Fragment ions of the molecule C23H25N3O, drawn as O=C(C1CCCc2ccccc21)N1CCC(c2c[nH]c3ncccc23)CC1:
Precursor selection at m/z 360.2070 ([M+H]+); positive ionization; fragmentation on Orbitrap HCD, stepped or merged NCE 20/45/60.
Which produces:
56.049 5 C3H6N+
82.065 5 C5H8N+
84.081 19 C5H10N+
91.054 13 C7H7+
119.060 16 C7H7N2+
120.068 11
121.076 24
129.070 4 C10H9+
131.085 100 C10H11+
145.076 8 C9H9N2+
147.092 7 C9H11N2+
157.076 2 C10H9N2+
159.092 17 C10H11N2+
185.108 4 C12H13N2+
202.134 45 C12H16N3+
360.207 51 C23H26N3O+
